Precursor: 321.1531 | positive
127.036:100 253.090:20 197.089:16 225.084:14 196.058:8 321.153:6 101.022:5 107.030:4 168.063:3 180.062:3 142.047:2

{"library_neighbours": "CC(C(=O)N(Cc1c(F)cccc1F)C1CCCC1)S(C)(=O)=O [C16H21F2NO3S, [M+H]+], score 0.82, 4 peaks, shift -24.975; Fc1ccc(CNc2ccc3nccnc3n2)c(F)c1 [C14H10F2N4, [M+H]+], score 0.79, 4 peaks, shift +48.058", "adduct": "[M+H]+", "neutral_mass": "320.1449", "candidate_formulas": "C16H18F2N4O (+3.0 ppm), C13H25ClN4OS (+6.4 ppm), C15H20N4O4 (-8.2 ppm); 35 CHNOPSFCl formulas within 10 ppm", "formula": "C16H18F2N4O", "smiles": "Cc1n[nH]nc1C(=O)N(Cc1cc(F)ccc1F)C1CCCC1", "instrument": "Bruker timsTOF Pro 2", "collision_energy": "20/40/60 eV combined", "ccs": "167.4"}
